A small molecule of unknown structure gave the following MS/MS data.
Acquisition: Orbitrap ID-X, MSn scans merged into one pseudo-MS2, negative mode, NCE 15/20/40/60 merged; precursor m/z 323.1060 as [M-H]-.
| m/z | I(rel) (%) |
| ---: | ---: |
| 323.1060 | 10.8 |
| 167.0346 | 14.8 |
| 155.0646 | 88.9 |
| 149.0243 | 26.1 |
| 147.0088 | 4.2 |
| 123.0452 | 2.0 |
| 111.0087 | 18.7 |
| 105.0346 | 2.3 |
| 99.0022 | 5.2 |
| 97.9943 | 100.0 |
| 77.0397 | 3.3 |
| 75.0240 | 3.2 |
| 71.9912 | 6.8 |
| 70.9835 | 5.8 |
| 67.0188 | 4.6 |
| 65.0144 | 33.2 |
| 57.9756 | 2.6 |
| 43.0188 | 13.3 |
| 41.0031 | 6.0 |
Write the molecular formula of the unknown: C15H20N2O4S
What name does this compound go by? 3-[(4-tert-butyl-1,3-thiazol-2-yl)carbamoyl]-7-oxabicyclo[2.2.1]heptane-2-carboxylic acid
Structure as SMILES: CC(C)(C)c1csc(NC(=O)C2C3CCC(O3)C2C(=O)O)n1
